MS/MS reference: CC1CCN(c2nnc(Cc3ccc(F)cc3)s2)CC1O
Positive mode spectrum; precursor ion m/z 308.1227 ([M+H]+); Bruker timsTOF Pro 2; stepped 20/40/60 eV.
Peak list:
over 30%: m/z 308.123, 109.046, 222.050
5 to 30%: m/z 193.024, 290.112, 262.081
up to 5%: m/z 135.049, 224.047, 83.029, 163.067, 248.066
Collision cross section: 170.9
